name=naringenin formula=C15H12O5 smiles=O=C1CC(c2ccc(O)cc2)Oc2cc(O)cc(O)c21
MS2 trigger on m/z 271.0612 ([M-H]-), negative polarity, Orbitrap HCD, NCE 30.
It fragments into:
63.024 (2), 65.003 (3), 83.013 (5), 93.034 (14), 107.013 (16), 119.050 (49), 151.003 (100), 165.019 (4), 169.014 (2), 177.019 (12), 271.060 (30)
